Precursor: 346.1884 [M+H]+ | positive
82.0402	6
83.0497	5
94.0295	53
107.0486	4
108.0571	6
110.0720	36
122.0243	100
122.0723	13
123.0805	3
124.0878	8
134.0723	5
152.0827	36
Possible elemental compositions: C11H29Cl2N7O (+0.2 ppm), C17H23N5O3 (+3.0 ppm), C15H20FN9 (-4.2 ppm), C17H23F4N3 (-4.9 ppm), C12H23F4N5O2 (+6.8 ppm); 36 CHNOPSFCl formulas within 10 ppm. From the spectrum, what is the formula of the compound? C17H23N5O3. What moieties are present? amide, pyridine. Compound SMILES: CC(C)Oc1ncccc1C(=O)N(C)CC1OCCC1c1ncn[nH]1. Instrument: Bruker timsTOF Pro 2. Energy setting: 60 eV. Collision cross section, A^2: 264.5.
